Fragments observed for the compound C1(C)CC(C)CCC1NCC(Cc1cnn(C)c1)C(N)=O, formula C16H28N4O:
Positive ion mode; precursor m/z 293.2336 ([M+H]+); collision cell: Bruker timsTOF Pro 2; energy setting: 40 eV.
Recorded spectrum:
(69.0699 4)
(83.0609 4)
(95.0609 9)
(111.1173 20)
(123.0922 2)
(137.0715 100)
(140.1441 13)
(154.0981 6)
(166.0982 20)
